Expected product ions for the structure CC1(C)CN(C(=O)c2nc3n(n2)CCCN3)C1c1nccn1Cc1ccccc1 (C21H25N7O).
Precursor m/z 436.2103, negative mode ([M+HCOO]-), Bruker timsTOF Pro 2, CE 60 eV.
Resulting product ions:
LARGE, > 30 %: 120.069,150.042,156.068,210.067,306.112,362.176. MEDIUM, 5–30 %: 123.067,288.102.
